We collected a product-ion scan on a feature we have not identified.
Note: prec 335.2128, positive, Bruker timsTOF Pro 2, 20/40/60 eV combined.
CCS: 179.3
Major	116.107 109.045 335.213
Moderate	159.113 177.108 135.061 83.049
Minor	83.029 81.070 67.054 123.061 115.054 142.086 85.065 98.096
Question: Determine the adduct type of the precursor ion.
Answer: [M+H]+
Question: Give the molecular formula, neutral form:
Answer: C19H27FN2O2
Question: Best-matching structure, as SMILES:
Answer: CN(CC1CCOC1)C(=O)NC(c1ccccc1F)C1CCCC1
Question: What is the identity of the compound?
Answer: 1-[cyclopentyl(2-fluorophenyl)methyl]-3-methyl-3-[(oxolan-3-yl)methyl]urea
